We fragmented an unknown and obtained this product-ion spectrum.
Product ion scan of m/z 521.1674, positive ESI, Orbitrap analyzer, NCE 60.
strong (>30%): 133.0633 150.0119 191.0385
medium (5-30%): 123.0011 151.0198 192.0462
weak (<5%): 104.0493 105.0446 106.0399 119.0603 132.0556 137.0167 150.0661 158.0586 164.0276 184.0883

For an [M+H]+ ion, the uncharged species has mass 521.1674 - 1.0073 = 520.1601 Da.
255 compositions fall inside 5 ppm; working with C27H28N4O3S2 (-0.3 ppm; RDBE 16).
Explained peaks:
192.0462 C8H8N4S+, loss of C19H21O3S
191.0385 C8H7N4S+, loss of C19H22O3S
184.0883 C13H12O+, loss of C14H17N4O2S2
These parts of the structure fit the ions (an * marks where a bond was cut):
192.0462 *Cc1nnc(S*)n1-c1cccnc1
191.0385 *Cc1nnc(S*)n1-c1cccnc1
184.0883 *Oc1ccc(-c2ccc(*)cc2)c(C)c1
The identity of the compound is Cc1cc(OCc2nnc(SC3CCCC3)n2-c2cccnc2)ccc1-c1ccc(S(C)(=O)=O)cc1, formula C27H28N4O3S2.
